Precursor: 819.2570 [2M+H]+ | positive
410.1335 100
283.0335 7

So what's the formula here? C19H18F3N3O4. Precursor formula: C38H37F6N6O8+. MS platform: Bruker timsTOF Pro 2. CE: 20/40/60 eV combined. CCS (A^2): 284.3.
